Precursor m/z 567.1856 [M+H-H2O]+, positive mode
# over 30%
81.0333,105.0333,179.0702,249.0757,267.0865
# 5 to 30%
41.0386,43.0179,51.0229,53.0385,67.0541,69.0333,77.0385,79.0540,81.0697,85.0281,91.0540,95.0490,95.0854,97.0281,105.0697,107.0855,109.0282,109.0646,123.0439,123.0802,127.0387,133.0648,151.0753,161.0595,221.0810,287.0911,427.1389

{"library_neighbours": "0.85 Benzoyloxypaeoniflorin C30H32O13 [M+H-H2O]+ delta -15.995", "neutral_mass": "584.1894", "formula": "C30H32O12", "fragments": "249.0757 C13H13O5+; 179.0702 C10H11O3+; 105.0333 C7H5O+", "diagnostic_ions": "105.0333 = benzoyl; 77.0385 = phenyl", "np_class": "Terpenoids > Monoterpenoids", "groups": "ester; alcohol; glycoside; benzene ring", "smiles": "OC1C(COC(=O)c2ccccc2)OC(OC23CC4C5(O)CC2(C)OC(O5)C43COC(=O)c2ccccc2)C(O)C1O", "name": "Benzoylpaeoniflorin", "instrument": "Orbitrap ID-X, MSn scans merged into one pseudo-MS2", "collision_energy": "stepped or merged NCE 15/20/40/60"}
